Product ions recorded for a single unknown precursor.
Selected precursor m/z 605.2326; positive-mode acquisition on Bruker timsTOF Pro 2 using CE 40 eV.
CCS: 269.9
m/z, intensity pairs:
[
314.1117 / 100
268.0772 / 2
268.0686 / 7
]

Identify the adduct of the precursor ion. [2M+Na]+
Neutral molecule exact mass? 291.1219
Formula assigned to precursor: C28H34N6NaO8+
Formula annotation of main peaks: 314.1117 C14H17N3NaO4+, 268.0686 C12H11N3NaO3+
The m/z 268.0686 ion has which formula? C12H11N3NaO3+
Formula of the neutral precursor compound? C14H17N3O4
Molecular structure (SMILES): CCOC(=O)c1cc(NC(=O)c2cc(C)c(CC)o2)[nH]n1
